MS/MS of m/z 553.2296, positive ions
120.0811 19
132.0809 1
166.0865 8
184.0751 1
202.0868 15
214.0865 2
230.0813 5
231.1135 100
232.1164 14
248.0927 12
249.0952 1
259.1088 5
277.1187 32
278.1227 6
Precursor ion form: [2M+H]+. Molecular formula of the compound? C14H16N2O4. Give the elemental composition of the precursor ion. C28H33N4O8+. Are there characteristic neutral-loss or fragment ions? 120.0811 = phenylalanine immonium. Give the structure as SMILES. O=C1CC(C(=O)NC(Cc2ccccc2)C(=O)O)CN1. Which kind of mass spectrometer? Bruker timsTOF Pro 2. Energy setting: 40 eV. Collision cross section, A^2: 225.1.
